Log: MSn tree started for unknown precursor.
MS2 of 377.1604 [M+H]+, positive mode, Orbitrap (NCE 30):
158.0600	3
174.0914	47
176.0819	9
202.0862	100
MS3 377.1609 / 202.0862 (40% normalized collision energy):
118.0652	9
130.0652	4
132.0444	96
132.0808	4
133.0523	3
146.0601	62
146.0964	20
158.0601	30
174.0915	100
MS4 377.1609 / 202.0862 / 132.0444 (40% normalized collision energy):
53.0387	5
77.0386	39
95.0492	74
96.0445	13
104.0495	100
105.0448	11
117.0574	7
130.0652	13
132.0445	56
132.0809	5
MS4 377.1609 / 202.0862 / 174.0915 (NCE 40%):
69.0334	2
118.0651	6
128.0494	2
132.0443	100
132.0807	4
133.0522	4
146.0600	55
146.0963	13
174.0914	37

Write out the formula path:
C21H21N4O3+, minus C9H9N3O gives C12H12NO2+, minus C4H6O gives C8H6NO+
C21H21N4O3+, minus C9H9N3O gives C12H12NO2+, minus CO gives C11H12NO+
- Formula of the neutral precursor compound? C21H20N4O3
- Candidate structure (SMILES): C1c2ccccc2NC(=O)C1CCC(=O)Nc1c(-c2ccccc2)[nH][nH]c1=O
